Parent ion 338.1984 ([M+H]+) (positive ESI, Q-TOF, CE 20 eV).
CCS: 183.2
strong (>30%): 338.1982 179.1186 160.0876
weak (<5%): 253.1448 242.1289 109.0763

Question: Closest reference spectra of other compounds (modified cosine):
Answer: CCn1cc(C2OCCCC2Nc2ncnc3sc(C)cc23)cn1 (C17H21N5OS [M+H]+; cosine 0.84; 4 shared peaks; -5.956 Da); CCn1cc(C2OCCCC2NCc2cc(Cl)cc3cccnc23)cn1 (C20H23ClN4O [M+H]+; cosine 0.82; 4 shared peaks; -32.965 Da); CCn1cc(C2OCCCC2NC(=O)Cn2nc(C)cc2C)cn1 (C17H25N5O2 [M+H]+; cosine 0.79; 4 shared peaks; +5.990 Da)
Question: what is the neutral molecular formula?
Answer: C19H23N5O
Question: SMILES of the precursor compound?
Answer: CCn1cc(C2OCCCC2Nc2ncnc3c(C)cccc23)cn1
